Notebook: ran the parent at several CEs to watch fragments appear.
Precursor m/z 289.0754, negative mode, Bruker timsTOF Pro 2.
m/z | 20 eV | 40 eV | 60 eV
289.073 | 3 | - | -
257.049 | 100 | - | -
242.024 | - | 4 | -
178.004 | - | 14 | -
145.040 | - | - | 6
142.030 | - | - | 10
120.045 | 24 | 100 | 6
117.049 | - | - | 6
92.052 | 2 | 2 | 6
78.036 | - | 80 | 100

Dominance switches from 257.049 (C14H10ClN2O-) to 78.036 (C5H4N-) across the collision energy range.
{"adduct": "[M-H]-", "formula": "C15H15ClN2O2", "smiles": "COCC(NC(=O)c1cccnc1)c1ccc(Cl)cc1", "name": "N-[1-(4-chlorophenyl)-2-methoxyethyl]pyridine-3-carboxamide"}
